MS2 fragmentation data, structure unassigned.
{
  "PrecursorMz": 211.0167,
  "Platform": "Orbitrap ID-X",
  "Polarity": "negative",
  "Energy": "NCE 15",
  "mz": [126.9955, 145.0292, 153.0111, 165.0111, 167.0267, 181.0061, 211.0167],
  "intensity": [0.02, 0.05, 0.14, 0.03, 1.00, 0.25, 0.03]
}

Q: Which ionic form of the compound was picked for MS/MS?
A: [M-H]-
Q: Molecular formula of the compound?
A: C10H9ClO3
Q: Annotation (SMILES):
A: O=C(O)C1CCOc2ccc(Cl)cc21
